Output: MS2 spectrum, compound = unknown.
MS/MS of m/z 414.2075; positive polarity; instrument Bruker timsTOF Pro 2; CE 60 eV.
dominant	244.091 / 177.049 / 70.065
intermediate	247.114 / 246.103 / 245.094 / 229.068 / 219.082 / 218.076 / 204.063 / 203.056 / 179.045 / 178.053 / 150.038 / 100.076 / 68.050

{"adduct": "[M+H]+", "precursor_ion": "C20H28N7OS+", "formula": "C20H27N7OS", "rdbe": "11", "smiles": "C(c1nc(N2CCCC2c2nncn2C)c2c(C)c(C)sc2n1)N1CCOCC1"}
